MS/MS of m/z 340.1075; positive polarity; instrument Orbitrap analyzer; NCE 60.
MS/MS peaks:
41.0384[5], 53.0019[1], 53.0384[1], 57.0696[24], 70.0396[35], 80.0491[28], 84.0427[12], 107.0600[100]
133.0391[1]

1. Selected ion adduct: [M+H]+
2. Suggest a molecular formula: C13H17N5O4S
3. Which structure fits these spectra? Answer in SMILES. CCCCOC(=O)Nc1ccc(S(=O)(=O)Nn2cnnc2)cc1
